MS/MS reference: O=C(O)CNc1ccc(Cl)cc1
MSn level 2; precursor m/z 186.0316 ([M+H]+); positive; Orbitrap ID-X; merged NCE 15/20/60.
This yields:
75.0229 2 C6H3+
95.0492 8
104.0495 8 C7H6N+
105.0573 12 C7H7N+
112.0075 8 C6H5Cl+
127.0184 15 C6H6ClN+
129.0103 5
140.0260 100 C7H7ClN+
186.0316 16 C8H9ClNO2+
